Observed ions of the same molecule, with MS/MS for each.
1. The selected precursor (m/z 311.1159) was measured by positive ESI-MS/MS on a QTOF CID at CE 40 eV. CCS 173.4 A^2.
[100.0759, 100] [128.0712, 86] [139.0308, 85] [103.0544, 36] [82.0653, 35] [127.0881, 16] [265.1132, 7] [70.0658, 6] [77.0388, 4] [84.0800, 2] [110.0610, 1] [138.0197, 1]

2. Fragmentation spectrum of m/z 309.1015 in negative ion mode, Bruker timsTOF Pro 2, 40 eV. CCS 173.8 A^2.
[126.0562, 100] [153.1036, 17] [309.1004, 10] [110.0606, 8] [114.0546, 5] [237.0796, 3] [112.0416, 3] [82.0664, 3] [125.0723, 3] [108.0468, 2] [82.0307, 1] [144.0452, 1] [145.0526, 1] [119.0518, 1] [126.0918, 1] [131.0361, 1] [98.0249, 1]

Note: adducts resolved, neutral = 310.1086 from 311.1159 as [M+H]+, 310.1088 from 309.1015 as [M-H]-.
Elemental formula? C15H19ClN2O3
What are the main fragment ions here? from the [M+H]+ precursor, 139.0308 C8H8Cl+; 128.0712 C6H10NO2+; 103.0544 C8H7+; 100.0759 C5H10NO+; 82.0653 C5H8N+
Which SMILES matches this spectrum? CC(NC(=O)CN1CCCC1C(=O)O)c1ccccc1Cl
